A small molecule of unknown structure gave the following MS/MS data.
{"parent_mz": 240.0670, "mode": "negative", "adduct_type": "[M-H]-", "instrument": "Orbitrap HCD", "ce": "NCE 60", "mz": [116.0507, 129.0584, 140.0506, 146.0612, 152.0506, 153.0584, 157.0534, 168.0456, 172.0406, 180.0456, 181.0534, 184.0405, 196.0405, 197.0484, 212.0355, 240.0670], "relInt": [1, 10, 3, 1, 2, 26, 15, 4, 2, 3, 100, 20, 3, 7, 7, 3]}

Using [M-H]-, the arithmetic 240.0670 + 1.0073 gives 241.0743 Da for M.
How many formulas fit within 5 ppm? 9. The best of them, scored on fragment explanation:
C6H13ClFN5O2 +0.4 ppm, 78%
C14H11NO3 +1.6 ppm, 100%
C12H13F2NS +2.5 ppm, 23%
Given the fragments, C14H11NO3 is the most plausible formula (+1.6 ppm; RDBE 10).
Diagnostic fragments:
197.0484 C12H7NO2-, loss of C2H3O
196.0405 C12H6NO2-, loss of C2H4O
181.0534 C12H7NO-, loss of C2H3O2
153.0584 C11H7N-, loss of C3H3O3
Predicted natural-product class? Alkaloids / Tryptophan alkaloids
In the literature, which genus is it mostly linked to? Clausena
Conclusion: Clausine E, C14H11NO3, COC(=O)c1cc(O)c2[nH]c3ccccc3c2c1.
